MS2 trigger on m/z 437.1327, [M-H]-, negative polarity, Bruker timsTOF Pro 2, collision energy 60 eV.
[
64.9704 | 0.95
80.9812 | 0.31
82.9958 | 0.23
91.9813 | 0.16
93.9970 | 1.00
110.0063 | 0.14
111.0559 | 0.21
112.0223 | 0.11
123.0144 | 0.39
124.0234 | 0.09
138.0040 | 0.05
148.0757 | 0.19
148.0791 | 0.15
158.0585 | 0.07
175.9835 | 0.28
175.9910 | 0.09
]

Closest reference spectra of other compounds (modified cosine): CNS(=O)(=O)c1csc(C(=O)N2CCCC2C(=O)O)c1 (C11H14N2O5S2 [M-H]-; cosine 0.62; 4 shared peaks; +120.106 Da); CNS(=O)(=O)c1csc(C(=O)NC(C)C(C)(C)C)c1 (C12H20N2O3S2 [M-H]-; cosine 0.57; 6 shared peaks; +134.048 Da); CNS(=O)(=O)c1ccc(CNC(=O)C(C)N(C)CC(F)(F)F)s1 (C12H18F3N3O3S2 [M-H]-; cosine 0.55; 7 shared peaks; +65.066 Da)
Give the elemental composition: C19H26N4O4S2
Peak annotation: 93.9970 CH4NO2S-, 80.9812 C4HS-, 64.9704 HO2S-
Suggested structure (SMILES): CCN(Cc1ccc(C(=O)N(C)C)cc1)C(=O)NCc1ccc(S(=O)(=O)NC)s1
Exam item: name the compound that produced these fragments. 4-{[ethyl({[5-(methylsulfamoyl)thiophen-2-yl]methyl}carbamoyl)amino]methyl}-N,N-dimethylbenzamide
